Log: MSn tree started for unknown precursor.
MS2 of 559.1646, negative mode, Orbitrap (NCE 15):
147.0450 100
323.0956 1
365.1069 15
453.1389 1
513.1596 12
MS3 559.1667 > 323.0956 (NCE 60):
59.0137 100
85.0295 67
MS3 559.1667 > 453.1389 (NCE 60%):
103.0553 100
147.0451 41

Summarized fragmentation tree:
C24H31O15- -(C3H6O4)-> C21H25O11-
What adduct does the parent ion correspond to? [M+HCOO]-
Formula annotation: C23H30O13
Annotated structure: CC(=O)OCC1OC(OC2(CO)OC(CO)C(OC(=O)C=Cc3ccccc3)C2O)C(O)C(O)C1O
